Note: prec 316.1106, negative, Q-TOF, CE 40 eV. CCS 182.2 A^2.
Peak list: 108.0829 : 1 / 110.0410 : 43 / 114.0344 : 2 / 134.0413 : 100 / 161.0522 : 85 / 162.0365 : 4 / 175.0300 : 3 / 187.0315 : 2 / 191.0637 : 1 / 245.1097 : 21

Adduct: [M-H]-
Neutral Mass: 317.1176
Precursor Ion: C16H15FN3O3-
Fragments: 161.0522 C9H6FN2-
Formula: C16H16FN3O3
Rdbe: 10
Groups: carboxylic acid; amide; benzene ring; pyrazole; aryl fluoride
Smiles: C1(CC(NC(=O)c2cnn(-c3ccc(F)cc3)c2)C(=O)O)CC1
